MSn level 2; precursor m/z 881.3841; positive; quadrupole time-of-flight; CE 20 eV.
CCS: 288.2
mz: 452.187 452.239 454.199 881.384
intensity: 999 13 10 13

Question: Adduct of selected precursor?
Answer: [2M+Na]+
Question: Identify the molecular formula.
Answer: C24H31NO4S
Question: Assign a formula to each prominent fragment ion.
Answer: 452.187 C24H31NNaO4S+
